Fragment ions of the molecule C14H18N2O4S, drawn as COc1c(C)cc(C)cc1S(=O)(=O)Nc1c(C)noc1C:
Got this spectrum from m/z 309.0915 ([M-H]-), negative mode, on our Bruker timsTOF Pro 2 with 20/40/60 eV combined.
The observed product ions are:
m/z (Th)|rel. int.
120.058|0.11
135.081|0.18
199.044|1.00
